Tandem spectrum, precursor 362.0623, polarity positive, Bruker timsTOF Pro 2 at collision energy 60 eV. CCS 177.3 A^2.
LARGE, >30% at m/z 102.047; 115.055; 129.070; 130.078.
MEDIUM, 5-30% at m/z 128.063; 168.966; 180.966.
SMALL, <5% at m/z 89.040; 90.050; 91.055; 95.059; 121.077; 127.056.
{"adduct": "[M+H]+", "fragments": "180.966 C8H6Br+; 168.966 C7H6Br+; 130.078 C10H10+; 129.070 C10H9+; 128.063 C10H8+", "formula": "C15H16BrN5O", "groups": "amide; benzene ring; aryl bromide", "smiles": "C1CC1(NC(=O)C1(c2cccc(Br)c2)CCC1)c1nnn[nH]1", "name": "1-(3-bromophenyl)-N-[1-(1H-1,2,3,4-tetrazol-5-yl)cyclopropyl]cyclobutane-1-carboxamide"}
